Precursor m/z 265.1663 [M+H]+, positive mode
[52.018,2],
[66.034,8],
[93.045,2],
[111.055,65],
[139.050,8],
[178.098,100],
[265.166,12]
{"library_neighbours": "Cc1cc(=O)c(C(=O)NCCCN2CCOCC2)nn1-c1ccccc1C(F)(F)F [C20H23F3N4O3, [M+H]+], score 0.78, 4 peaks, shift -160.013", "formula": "C13H20N4O2", "fragments": "178.098 C9H12N3O+; 111.055 C5H7N2O+; 66.034 C4H4N+", "rdbe": "6", "smiles": "C1CN(CCN(C)C(=O)c2cnc(C)cn2)CCO1", "instrument": "Orbitrap ID-X", "collision_energy": "NCE 20/30/60 merged"}
